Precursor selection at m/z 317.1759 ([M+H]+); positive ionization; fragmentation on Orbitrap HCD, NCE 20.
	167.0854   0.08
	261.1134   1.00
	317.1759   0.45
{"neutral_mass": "316.1688", "formula": "C20H20N4", "fragments": "261.1134 C16H13N4+", "groups": "benzene ring; imidazole", "smiles": "CCC(C)n1c(-c2ccc(C)cc2)nc2nc3ccccc3nc21", "name": "1-sec-butyl-2-(4-methylphenyl)-1H-imidazo[4,5-b]quinoxaline"}
